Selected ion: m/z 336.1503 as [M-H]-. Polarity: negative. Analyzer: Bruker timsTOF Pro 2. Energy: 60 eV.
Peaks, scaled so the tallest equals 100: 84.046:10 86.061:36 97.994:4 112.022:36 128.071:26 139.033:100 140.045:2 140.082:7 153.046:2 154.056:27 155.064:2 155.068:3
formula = C15H23N5O2S
smiles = CC(C)(C)c1cn2nc(NCCC(=O)N3CCOCC3)sc2n1
name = 3-({6-tert-butylimidazo[2,1-b][1,3,4]thiadiazol-2-yl}amino)-1-(morpholin-4-yl)propan-1-one
